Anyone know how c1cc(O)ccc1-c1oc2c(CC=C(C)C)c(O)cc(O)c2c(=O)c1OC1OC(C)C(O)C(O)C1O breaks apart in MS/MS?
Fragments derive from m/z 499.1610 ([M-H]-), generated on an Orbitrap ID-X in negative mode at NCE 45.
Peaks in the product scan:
strong (>30%): 352.0946 [C20H16O6-] 353.1025 [C20H17O6-]
medium (5-30%): 281.0449 [C16H9O5-] 284.0320 [C15H8O6-] 295.0969 [C18H15O4-] 297.0398 [C16H9O6-] 309.0396 [C17H9O6-]
weak (<5%): 255.0293 [C14H7O5-] 265.0863 279.1019 [C18H15O3-] 291.0656 [C18H11O4-] 296.0321 [C16H8O6-] 309.0768 [C18H13O5-] 323.0918 [C19H15O5-] 324.0997 [C19H16O5-]
